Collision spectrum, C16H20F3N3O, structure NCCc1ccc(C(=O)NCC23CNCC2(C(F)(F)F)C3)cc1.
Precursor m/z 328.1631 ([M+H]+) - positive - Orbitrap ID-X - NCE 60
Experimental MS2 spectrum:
   ProductMz     Relative
     91.0538          106
     94.0647           21
    109.0644          118
    119.0487         1000
    164.0678           49
